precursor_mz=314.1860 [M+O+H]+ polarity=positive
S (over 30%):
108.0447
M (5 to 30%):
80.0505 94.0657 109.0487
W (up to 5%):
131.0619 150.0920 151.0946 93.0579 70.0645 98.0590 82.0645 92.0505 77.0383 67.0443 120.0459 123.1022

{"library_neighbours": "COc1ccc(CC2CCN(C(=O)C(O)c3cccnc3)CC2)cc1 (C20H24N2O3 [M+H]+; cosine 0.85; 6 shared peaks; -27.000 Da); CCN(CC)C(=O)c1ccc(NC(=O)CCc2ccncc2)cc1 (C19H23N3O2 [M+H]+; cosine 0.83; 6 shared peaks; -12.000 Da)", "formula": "C18H23N3O", "fragments": "108.0447 C6H6NO+, 94.0657 C6H8N+, 80.0505 C5H6N+", "diagnostic_ions": "77.0383 = phenyl, 70.0645 = pyrrolinium (proline/pyrrolidine immonium)", "smiles": "Cn1cccc1C1CCCN1CCC(=O)Nc1ccccc1", "name": "3-[2-(1-methyl-1H-pyrrol-2-yl)pyrrolidin-1-yl]-N-phenylpropanamide", "instrument": "Bruker timsTOF Pro 2", "collision_energy": "60 eV", "ccs": "183.8"}
